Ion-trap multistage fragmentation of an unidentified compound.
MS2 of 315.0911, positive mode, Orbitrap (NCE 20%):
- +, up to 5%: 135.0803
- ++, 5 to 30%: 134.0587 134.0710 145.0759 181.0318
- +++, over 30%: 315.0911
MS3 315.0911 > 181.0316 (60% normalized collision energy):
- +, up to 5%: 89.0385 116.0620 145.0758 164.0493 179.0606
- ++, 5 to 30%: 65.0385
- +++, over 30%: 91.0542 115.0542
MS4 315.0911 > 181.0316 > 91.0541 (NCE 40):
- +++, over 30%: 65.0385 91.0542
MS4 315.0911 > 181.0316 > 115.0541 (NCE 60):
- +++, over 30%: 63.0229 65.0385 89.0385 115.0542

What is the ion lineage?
C15H15N4O2S+ -(C6H6N4)-> C9H9O2S+ -(C2H2O2S)-> C7H7+
C15H15N4O2S+ -(C6H6N4)-> C9H9O2S+ -(H2O2S)-> C9H7+
Which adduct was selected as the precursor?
[M+H]+
Based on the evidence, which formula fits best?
C15H14N4O2S
Give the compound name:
N-{[1,2,4]TRIAZOLO[4,3-A]PYRIDIN-8-YL}-2,3-DIHYDRO-1H-INDENE-5-SULFONAMIDE
Q: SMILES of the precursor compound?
n1cn2cccc(NS(=O)(=O)c3ccc4c(c3)CCC4)c2n1
